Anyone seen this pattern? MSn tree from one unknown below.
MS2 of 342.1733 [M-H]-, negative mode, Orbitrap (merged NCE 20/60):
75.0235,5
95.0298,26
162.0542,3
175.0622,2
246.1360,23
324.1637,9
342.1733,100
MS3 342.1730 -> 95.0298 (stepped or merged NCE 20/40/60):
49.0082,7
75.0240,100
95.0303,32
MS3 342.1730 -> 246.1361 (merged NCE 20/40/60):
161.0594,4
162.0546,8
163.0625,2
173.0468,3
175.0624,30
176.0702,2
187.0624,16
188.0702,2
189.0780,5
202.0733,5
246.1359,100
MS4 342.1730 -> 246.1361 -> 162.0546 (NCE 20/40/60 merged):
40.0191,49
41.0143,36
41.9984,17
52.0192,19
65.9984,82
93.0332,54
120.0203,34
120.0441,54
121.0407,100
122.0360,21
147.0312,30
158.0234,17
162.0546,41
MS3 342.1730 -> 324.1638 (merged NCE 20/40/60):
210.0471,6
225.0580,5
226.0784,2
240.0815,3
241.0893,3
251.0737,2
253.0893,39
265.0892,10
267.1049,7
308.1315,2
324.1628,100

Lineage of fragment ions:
C18H21FN5O- -(C12H17N5O)-> C6H4F-
C18H21FN5O- -(C6H5F)-> C12H16N5O- -(C5H10N)-> C7H6N4O-
C18H21FN5O- -(H2O)-> C18H19FN5-
1. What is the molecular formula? C18H22FN5O
2. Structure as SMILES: Cc1nc(N2CCN(C)CC2)nc(C)c1NC(=O)c1cccc(F)c1
